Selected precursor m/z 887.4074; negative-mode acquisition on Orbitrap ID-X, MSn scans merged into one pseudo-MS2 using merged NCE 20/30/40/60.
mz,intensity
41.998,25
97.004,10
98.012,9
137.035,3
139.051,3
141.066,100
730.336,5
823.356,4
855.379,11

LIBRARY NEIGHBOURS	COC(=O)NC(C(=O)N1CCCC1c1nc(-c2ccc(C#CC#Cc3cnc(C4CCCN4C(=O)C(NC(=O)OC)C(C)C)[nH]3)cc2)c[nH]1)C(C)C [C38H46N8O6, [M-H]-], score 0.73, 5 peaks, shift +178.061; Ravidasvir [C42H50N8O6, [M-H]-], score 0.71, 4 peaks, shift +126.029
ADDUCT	[M-H]-
NEUTRAL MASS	888.4134
FORMULA	C49H54F2N8O6
CLASS	Fluorenes
NAME	Ledipasvir
SMILES	COC(=O)NC(C(=O)N1CC2(CC2)CC1c1ncc(-c2ccc3c(c2)C(F)(F)c2cc(-c4ccc5nc(C6C7CCC(C7)N6C(=O)C(NC(=O)OC)C(C)C)[nH]c5c4)ccc2-3)[nH]1)C(C)C
